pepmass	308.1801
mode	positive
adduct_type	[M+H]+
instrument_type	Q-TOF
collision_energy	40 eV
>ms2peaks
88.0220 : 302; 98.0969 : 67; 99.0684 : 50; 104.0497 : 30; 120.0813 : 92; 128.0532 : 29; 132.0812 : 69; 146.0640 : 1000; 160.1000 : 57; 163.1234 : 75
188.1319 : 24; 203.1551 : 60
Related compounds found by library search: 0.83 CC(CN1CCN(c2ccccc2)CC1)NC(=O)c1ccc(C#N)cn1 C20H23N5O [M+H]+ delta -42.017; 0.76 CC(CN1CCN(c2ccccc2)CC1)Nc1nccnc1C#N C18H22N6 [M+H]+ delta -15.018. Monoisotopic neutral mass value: 307.1718. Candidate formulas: C13H26FN3O2S (-0.5 ppm), C11H20F3N7 (-1.3 ppm), C16H25N3OS (+3.2 ppm); 18 CHNOPSFCl formulas within 10 ppm. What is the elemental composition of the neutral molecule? C16H25N3OS. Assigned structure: CSCC(=O)NC(C)CN1CCN(c2ccccc2)CC1. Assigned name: 2-(methylsulfanyl)-N-[1-(4-phenylpiperazin-1-yl)propan-2-yl]acetamide.
